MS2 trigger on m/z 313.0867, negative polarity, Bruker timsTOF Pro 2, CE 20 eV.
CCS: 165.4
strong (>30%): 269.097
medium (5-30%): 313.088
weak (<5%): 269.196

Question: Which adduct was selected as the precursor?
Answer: [M-H]-
Question: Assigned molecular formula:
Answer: C13H18N2O5S
Question: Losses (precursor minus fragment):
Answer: CO2 (carbon dioxide) to 269.097
Question: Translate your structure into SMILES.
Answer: COc1cncc(S(=O)(=O)N2CCCCC2CC(=O)O)c1
